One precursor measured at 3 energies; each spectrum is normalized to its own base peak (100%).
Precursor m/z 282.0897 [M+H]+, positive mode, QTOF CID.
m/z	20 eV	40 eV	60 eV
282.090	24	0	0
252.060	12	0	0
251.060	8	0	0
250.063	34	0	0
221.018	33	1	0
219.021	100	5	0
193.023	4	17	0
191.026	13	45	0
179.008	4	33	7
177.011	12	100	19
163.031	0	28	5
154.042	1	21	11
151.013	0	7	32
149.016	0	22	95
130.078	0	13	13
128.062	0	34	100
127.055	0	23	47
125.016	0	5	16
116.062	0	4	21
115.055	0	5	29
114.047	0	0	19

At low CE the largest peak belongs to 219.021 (C12H8ClO2+); by high CE, 128.062 (C10H8+) is largest.
1. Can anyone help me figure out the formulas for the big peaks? 250.063 C13H13ClNO2+; 219.021 C12H8ClO2+; 191.026 C11H8ClO+; 177.011 C10H6ClO+; 163.031 C10H8Cl+; 154.042 C8H9ClN+; 149.016 C9H6Cl+; 130.078 C10H10+
2. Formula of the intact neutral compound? C14H16ClNO3
3. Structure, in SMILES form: Clc1cccc(C2C(C(=O)OC)CCC(=O)N2C)c1
4. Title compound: methyl 2-(3-chlorophenyl)-1-methyl-6-oxopiperidine-3-carboxylate
